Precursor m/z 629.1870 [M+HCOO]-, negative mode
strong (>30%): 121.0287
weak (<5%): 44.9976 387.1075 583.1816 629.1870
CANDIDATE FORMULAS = C30H32O12 (-1.0 ppm), C19H40Cl2FN6O5PS (+1.4 ppm), C15H33F5N6O10S (-1.9 ppm), C14H34ClF5N10O3S2 (+3.9 ppm), C21H38Cl2F4N6S2 (-4.2 ppm); 369 CHNOPSFCl formulas within 5 ppm
FORMULA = C30H32O12
CLASS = Lipids and lipid-like molecules > Prenol lipids
NP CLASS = Terpenoids; Monoterpenoids; Pinane monoterpenoids
SMILES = CC12CC(O)C3CC1(OC1OC(COC(=O)c4ccccc4)C(O)C(O)C1O)C3(COC(=O)c1ccccc1)C(=O)O2
NAME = Benzoylalbiflorin
REPORTED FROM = Paeonia lactiflora, Paeonia veitchii and others
INSTRUMENT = Orbitrap ID-X
COLLISION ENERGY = NCE 20
